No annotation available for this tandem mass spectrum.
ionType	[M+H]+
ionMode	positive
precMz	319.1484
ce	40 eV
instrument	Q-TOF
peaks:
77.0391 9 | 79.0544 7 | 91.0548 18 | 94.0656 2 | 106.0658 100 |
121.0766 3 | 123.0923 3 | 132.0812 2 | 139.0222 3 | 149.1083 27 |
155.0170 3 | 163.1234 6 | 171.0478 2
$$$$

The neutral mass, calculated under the [M+H]+ assumption, is 319.1484 - 1.0073 = 318.1411 Da.
A 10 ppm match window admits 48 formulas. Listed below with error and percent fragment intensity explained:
C10H22N8S2 +0.8 ppm, 100%
C15H16F2N6 +2.1 ppm, 100%
C17H22N2O2S +2.9 ppm, 100%
Equally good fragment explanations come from C17H22N2O2S and C10H22N8S2. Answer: C17H22N2O2S, with +2.9 ppm error and RDBE 8.
Fragment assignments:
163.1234 C10H15N2+, loss of C7H8O2S
155.0170 C7H7O2S+, loss of C10H16N2
149.1083 C9H13N2+, loss of C8H10O2S
106.0658 C7H8N+, loss of C10H15NO2S
91.0548 C7H7+, loss of C10H16N2O2S
79.0544 C6H7+, loss of C11H16N2O2S
77.0391 C6H5+, loss of C11H18N2O2S; phenyl
Matched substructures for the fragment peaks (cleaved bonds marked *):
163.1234 *CC(C)NCc1ccc(C)cn1
155.0170 *S(=O)(=O)c1ccc(C)cc1
149.1083 *C(C)NCc1ccc(C)cn1
106.0658 *Cc1ccc(C)cn1
The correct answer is [1-(4-methylbenzenesulfonyl)propan-2-yl][(5-methylpyridin-2-yl)methyl]amine, C17H22N2O2S, SMILES Cc1ccc(S(=O)(=O)CC(C)NCc2ccc(C)cn2)cc1.
